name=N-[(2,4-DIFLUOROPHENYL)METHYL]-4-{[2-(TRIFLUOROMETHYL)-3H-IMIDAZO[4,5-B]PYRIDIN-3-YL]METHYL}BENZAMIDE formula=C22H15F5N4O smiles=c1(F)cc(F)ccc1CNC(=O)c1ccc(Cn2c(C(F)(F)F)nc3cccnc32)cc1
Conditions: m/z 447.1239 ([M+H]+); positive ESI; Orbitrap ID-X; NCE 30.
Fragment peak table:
91.0537;24
127.0351;4
142.0458;7
232.0931;9
260.0879;100
304.0687;2
447.1240;5
